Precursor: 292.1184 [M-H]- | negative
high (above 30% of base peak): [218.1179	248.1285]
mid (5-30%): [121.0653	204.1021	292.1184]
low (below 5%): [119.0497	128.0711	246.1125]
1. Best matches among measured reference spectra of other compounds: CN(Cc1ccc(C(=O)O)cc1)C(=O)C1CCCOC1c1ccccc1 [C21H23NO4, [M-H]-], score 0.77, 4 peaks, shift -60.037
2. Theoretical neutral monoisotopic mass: 293.1263
3. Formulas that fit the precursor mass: C15H19NO5 (-2.2 ppm), C11H15F4N5 (-2.3 ppm), C8H19N7O3S (-4.5 ppm); 10 CHNOPSFCl formulas within 5 ppm
4. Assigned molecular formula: C15H19NO5
5. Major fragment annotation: 248.1285 C14H18NO3-; 218.1179 C13H16NO2-; 204.1021 C12H14NO2-; 128.0711 C6H10NO2-; 121.0653 C8H9O-
6. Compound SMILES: COc1cc(C)c(C(=O)NCC2CCCO2)cc1C(=O)O
7. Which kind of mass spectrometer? Orbitrap ID-X
8. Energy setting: 15% (normalized)
